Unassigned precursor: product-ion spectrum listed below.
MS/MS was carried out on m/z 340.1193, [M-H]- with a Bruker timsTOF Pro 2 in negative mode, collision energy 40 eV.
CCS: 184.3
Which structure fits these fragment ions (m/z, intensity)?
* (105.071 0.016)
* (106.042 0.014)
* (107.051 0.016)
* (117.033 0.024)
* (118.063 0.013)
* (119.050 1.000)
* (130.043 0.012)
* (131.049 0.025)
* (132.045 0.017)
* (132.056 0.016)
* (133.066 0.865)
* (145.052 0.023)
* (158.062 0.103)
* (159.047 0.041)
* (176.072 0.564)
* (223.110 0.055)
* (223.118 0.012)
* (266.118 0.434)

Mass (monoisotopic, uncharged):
341.1263
Which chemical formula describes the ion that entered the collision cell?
C19H18NO5-
Which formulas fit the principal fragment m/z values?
176.072 C10H10NO2-, 133.066 C9H9O-, 119.050 C8H7O-
m/z 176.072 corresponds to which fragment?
C10H10NO2-
What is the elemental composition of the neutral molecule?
C19H19NO5
What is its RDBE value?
11
Q: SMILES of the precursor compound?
COc1ccc(CNC(=O)C2CCOc3ccccc32)cc1C(=O)O
Known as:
5-{[(3,4-dihydro-2H-1-benzopyran-4-yl)formamido]methyl}-2-methoxybenzoic acid
